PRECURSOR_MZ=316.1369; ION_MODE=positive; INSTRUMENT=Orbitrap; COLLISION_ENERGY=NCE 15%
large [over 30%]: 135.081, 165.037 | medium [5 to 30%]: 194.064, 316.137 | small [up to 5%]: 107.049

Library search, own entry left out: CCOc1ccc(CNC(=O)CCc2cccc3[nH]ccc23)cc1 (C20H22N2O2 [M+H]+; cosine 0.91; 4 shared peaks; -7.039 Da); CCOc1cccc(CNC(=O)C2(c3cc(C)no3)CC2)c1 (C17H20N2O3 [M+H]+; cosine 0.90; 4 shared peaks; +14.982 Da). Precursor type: [M+H]+. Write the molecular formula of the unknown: C18H21NO2S. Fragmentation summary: 194.064 C10H12NOS+, 165.037 C9H9OS+, 135.081 C9H11O+. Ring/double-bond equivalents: 9. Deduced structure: CCOc1ccc(CNC(=O)c2cc3c(s2)CCCC3)cc1.
